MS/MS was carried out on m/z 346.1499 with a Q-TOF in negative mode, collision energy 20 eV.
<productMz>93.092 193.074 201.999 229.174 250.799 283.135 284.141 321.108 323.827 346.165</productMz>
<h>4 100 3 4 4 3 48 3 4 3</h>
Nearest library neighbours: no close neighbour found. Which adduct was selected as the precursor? [M-H]-. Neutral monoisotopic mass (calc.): 347.1569. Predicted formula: C14H20F3N5O2. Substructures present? urea; piperidine; trifluoromethyl. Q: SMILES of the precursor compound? O=C(NCc1nnc(C2CCCO2)[nH]1)N1CCCC(C(F)(F)F)C1.
